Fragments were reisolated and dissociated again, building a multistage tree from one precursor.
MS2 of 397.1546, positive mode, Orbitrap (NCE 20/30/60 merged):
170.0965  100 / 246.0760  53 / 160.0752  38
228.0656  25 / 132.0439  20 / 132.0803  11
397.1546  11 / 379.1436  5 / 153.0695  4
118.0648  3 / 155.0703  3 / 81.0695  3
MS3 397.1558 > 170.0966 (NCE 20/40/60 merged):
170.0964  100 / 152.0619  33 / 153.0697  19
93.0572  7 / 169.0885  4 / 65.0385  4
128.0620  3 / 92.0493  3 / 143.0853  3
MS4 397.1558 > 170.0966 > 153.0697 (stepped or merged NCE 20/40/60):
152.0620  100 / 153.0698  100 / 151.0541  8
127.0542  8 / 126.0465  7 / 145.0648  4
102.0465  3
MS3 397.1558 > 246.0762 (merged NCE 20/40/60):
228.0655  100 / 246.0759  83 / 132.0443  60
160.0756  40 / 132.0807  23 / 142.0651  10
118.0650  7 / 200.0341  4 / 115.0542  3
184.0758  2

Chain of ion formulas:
C25H21N2O3+ -(C13H9NO3)-> C12H12N+ -(H3N)-> C12H9+
Q: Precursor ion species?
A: [M+H]+
Q: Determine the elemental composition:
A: C25H20N2O3
Q: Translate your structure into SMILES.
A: O=C(Nc1ccccc1-c1ccccc1)c1c(O)c2cccc3c2n(c1=O)CCC3
